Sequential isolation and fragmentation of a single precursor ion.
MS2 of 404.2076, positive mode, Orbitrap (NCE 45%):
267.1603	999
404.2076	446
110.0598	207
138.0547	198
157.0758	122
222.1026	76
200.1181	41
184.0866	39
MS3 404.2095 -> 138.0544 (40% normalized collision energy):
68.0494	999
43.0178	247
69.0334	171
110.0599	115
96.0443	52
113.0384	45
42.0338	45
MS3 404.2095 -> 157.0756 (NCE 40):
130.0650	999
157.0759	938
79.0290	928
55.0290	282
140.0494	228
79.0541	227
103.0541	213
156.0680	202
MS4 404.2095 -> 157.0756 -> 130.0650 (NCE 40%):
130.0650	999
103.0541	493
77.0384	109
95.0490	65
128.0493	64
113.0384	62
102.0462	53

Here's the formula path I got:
C23H26N5O2+ -(C16H18N4)-> C7H8NO2+
C23H26N5O2+ -(C13H17N3O2)-> C10H9N2+ -(CHN)-> C9H8N+
Q: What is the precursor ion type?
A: [M+H]+
Q: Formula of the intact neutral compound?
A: C23H25N5O2
Q: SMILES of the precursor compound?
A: Cc1noc(C)c1CC(=O)N1CC2CN(c3ccc(-c4ccccc4)nn3)CC2C1
